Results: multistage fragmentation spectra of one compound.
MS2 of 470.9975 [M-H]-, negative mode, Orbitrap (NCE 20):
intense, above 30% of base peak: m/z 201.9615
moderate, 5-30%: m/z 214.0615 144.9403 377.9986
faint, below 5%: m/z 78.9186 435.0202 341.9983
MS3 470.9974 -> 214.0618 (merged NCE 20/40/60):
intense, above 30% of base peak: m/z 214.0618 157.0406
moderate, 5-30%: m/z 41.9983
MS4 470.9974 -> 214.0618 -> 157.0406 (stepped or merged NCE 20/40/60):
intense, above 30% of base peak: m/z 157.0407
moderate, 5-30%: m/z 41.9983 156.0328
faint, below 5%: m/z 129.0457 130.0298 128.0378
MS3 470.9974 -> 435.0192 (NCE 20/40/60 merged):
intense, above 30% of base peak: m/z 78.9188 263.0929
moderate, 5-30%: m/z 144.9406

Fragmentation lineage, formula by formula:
C19H13BrClN6O2- -(C8H5BrClN3)-> C11H8N3O2- -(C2H3NO)-> C9H5N2O-
C19H13BrClN6O2- -(ClH)-> C19H12BrN6O2-
1. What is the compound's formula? C19H14BrClN6O2
2. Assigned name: Cyantraniliprole
3. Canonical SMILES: CNC(=O)c1cc(C#N)cc(C)c1NC(=O)c1cc(Br)nn1-c1ncccc1Cl
